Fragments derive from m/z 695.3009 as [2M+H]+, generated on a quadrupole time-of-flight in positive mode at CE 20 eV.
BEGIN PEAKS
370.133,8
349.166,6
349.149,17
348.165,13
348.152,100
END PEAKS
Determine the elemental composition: C15H20F3N3O3.
